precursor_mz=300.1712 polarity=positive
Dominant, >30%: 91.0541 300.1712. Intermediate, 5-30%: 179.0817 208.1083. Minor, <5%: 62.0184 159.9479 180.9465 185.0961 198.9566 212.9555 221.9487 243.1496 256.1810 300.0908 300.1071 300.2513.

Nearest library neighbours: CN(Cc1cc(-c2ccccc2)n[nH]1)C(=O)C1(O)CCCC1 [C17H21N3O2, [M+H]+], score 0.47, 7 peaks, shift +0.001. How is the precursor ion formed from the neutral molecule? [M+H]+. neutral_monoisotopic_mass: 299.1634. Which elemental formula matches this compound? C17H21N3O2. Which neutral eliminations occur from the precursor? C7H8 (toluene) to 208.1083. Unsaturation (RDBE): 9. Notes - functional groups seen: benzene ring; piperidine; pyrimidine. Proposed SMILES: Cn1c(=O)cc(N2CCCCC2)n(Cc2ccccc2)c1=O. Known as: 1-benzyl-3-methyl-6-piperidin-1-ylpyrimidine-2,4-dione. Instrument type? Orbitrap ID-X. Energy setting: 20% (normalized).
